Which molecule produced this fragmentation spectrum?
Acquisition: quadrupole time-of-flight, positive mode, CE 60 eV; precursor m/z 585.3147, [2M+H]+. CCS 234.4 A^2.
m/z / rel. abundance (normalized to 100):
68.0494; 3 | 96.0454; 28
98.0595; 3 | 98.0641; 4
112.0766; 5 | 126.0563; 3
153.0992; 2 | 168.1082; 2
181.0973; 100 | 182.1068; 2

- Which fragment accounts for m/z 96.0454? C5H6NO+
- Provide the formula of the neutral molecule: C14H20N4O3
- Structural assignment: Cc1cc(CN2CCOCC2c2nnc(C(C)C)o2)on1
